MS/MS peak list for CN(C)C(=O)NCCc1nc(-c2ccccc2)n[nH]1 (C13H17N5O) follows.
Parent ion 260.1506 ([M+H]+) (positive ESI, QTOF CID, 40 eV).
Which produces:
ms2 = [(72.0450,0.068),(77.0391,0.027),(92.0499,0.031),(104.0500,0.124),(119.0609,0.101),(143.0733,0.022),(159.0797,0.047),(172.0877,1.000),(215.0933,0.148)]
Ion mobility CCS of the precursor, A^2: 159.0
